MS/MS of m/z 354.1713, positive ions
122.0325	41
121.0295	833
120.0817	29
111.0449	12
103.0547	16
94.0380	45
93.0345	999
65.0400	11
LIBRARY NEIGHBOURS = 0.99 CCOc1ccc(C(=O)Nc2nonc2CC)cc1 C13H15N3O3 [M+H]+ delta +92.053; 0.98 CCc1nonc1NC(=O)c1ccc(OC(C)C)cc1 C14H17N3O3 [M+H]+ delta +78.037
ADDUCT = [M+H]+
NEUTRAL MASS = 353.1627
FORMULA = C21H23NO4
PRECURSOR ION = C21H24NO4+
SMILES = c1(OC2CCCC2)cccc(C(=O)NC(Cc2ccccc2)C(=O)O)c1
NAME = (2R)-2-{[3-(cyclopentyloxy)phenyl]formamido}-3-phenylpropanoic acid
INSTRUMENT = Bruker timsTOF Pro 2
COLLISION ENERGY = 60 eV
CCS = 188.0
